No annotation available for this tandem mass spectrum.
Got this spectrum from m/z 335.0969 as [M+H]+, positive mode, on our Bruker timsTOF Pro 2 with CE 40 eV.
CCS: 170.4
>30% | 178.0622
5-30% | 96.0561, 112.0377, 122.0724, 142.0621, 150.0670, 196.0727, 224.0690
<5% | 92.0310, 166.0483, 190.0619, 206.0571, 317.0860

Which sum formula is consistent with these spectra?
C12H13F3N4O4
Which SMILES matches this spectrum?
C1C(=O)N(CC(F)(F)F)CC1C(=O)Nc1ccn(CC(=O)O)n1
Chemical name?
2-{3-[5-oxo-1-(2,2,2-trifluoroethyl)pyrrolidine-3-amido]-1H-pyrazol-1-yl}acetic acid
